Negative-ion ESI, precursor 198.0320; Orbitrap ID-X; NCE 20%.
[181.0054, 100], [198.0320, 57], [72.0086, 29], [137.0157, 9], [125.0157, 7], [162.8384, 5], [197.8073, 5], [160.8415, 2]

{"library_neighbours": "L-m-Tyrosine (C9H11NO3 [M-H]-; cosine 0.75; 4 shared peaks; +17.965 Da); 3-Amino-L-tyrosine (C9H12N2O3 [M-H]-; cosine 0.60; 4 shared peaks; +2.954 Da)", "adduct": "[M-H]-", "neutral_mass": "199.0400", "formula": "C9H10ClNO2", "fragments": "181.0054 C9H6ClO2-; 137.0157 C8H6Cl-; 125.0157 C7H6Cl-; 72.0086 C2H2NO2-", "class": "Organic acids and derivatives > Carboxylic acids and derivatives > Amino acids, peptides, and analogues", "name": "Fenclonine", "smiles": "O=C(O)C(N)Cc1ccc(Cl)cc1"}
